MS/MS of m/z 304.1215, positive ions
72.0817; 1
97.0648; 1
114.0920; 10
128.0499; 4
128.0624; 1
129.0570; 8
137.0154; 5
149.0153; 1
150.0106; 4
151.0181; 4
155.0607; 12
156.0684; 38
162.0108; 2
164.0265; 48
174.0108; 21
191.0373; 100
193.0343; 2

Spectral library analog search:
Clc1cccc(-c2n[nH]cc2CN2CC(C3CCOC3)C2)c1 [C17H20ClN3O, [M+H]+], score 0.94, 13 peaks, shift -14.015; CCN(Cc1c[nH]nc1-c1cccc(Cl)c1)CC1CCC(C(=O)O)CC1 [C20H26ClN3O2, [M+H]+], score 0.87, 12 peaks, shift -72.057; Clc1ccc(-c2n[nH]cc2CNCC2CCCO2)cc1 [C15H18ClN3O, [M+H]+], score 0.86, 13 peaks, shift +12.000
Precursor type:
[M+H]+
Candidate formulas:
C8H20Cl2FN7 (+0.3 ppm), C16H18ClN3O (+1.3 ppm), C17H13N5O (+7.3 ppm); 39 CHNOPSFCl formulas within 10 ppm
Determine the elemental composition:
C16H18ClN3O
Identify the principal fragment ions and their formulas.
191.0373 C10H8ClN2+, 174.0108 C10H5ClN+, 156.0684 C10H8N2+, 155.0607 C10H7N2+, 128.0499 C9H6N+, 114.0920 C6H12NO+
Predicted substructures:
alcohol; tertiary amine; benzene ring; piperidine; pyrazole; aryl chloride
Which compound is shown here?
rac-(1R,6R)-3-{[3-(3-chlorophenyl)-1H-pyrazol-4-yl]methyl}-3-azabicyclo[4.1.0]heptan-1-ol
Structural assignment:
OC12CC1CCN(Cc1c[nH]nc1-c1cccc(Cl)c1)C2
MS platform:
Bruker timsTOF Pro 2
Energy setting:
40 eV
CCS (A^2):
167.1
